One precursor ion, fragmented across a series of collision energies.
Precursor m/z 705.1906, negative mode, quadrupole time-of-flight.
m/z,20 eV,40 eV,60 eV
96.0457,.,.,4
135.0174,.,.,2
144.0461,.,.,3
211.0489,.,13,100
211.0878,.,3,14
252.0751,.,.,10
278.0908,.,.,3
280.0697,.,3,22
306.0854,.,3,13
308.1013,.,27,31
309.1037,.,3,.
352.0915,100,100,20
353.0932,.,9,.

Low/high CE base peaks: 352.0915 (C16H13F3N3O3-) / 211.0489 (C10H6F3N2-).
State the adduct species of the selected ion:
[2M-H]-
Suggest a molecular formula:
C16H14F3N3O3
Putative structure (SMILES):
O=C(O)C1CCCN1C(=O)c1ccc(-n2ccc(C(F)(F)F)n2)cc1
